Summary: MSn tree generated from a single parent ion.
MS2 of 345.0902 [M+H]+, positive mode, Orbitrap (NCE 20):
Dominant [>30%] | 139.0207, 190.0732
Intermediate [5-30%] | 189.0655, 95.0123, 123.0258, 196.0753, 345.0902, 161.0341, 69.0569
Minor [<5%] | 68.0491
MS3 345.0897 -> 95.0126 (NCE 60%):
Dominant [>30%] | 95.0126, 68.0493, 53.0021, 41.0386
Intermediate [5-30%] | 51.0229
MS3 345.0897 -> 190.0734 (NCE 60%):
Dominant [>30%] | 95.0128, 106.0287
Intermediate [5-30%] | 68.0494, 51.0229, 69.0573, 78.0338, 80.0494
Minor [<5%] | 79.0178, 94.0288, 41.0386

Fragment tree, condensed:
C17H17N2O4S+ -(C7H7O2S)-> C10H10N2O2+
Which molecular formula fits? C17H16N2O4S
Putative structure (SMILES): Cc1ccc(S(=O)(=O)c2nc(-c3ccco3)oc2NC2CC2)cc1
